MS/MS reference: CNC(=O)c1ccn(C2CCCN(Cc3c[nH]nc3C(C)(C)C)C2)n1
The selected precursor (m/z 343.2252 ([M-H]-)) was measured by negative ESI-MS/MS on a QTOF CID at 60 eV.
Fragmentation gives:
67.031 928 C3H3N2-
78.037 52
117.044 73 C7H5N2-
119.060 95 C7H7N2-
120.069 63 C7H8N2-
121.076 999 C7H9N2-
123.091 303 C7H11N2-
124.051 88 C5H6N3O-
135.092 840 C8H11N2-
136.101 106 C8H12N2-
137.106 199 C8H13N2-
150.104 55 C8H12N3-
Collision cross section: 178.1
